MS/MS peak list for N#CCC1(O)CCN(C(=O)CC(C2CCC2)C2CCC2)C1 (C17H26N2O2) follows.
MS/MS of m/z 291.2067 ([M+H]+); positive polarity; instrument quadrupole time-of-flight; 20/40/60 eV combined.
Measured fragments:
67.0544[197] 79.0543[131] 81.0700[461] 109.0764[121] 123.1173[381] 127.0869[202] 153.0664[240] 291.2071[1000]
